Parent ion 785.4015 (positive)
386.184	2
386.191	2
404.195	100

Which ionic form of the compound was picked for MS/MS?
[2M+Na]+
Give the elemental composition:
C22H27N3O3
What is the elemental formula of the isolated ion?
C44H54N6NaO6+
Label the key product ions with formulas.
404.195 C22H27N3NaO3+
Instrument:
Bruker timsTOF Pro 2
Energy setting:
60 eV
Collision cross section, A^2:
283.2
